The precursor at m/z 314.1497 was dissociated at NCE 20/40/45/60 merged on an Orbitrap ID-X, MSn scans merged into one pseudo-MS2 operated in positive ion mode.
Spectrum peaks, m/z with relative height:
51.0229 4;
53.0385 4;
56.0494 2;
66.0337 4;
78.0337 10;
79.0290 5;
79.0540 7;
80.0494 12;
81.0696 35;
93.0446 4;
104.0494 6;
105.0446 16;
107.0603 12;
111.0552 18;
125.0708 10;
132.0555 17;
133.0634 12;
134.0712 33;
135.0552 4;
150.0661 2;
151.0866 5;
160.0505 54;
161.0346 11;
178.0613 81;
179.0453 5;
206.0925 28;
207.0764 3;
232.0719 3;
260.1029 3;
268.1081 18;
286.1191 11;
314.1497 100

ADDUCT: [M+H]+
FORMULA: C17H19N3O3
SMILES: CCOC(=O)c1cnn2ccc(NC(=O)C3CC=CCC3)cc12
